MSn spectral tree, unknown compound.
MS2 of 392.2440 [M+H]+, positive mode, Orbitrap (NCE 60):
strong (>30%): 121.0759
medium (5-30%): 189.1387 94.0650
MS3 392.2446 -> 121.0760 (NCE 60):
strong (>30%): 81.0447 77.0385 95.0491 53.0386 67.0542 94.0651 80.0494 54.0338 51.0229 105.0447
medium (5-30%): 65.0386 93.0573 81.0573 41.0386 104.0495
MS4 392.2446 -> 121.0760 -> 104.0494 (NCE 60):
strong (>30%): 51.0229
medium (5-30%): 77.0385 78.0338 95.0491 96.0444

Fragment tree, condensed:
C23H30N5O+ -(C16H21N3O)-> C7H9N2+ -(H3N)-> C7H6N+
Q: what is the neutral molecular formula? C23H29N5O. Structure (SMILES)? CC(C)(C#N)c1ccc(NC(=O)NC2CCCc3cn(C4CCCC4)nc32)cc1.
